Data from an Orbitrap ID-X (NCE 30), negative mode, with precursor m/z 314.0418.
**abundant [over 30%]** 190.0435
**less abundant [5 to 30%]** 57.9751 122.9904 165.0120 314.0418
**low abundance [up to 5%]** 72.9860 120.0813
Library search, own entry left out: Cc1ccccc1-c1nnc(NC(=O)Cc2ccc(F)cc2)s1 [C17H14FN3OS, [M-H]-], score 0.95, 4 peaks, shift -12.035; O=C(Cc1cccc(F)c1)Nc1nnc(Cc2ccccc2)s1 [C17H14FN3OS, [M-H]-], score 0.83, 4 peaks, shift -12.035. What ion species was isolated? [M-H]-. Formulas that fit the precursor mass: C11H13ClF3NO4 (+1.8 ppm), C15H13N3OS2 (-2.9 ppm), C13H4F3N7 (+3.3 ppm); 36 CHNOPSFCl formulas within 5 ppm. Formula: C15H13N3OS2. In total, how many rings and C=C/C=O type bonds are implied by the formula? 11. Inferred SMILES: O=C(Cc1cccs1)Nc1nnc(Cc2ccccc2)s1.
